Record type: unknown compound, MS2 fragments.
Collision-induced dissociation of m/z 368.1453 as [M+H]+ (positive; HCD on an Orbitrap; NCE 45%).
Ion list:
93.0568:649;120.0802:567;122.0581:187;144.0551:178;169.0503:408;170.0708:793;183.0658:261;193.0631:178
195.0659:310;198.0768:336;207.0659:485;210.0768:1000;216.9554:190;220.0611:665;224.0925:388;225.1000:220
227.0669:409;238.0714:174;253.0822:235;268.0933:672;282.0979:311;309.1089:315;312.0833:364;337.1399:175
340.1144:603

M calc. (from [M+H]+): 368.1453 - 1.0073 = 367.1380 Da
41 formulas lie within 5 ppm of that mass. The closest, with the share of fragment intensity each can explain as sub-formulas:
C13H22FN3O8 -2.9 ppm, 85%
C9H18F5N7O3 -3.0 ppm, 85%
C17H17N7O3 -3.4 ppm, 98%
Since C17H17N7O3 explains more fragment intensity than any rival, it was chosen (-3.4 ppm, RDBE 13).
So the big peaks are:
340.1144 C15H14N7O3+, loss of ethylene (C2H4)
312.0833 C13H10N7O3+, loss of C4H8
268.0933 C12H10N7O+, loss of C5H8O2
120.0802 C8H10N+, loss of C9H8N6O3
93.0568 C6H7N+, loss of C11H11N6O3
Pretty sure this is CCOC(=O)Cc1nnc2c(N(CC)c3ccccc3)nc3nonc3n12 - formula checks out as C17H17N7O3.
Is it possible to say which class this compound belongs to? Organonitrogen compounds / Amines
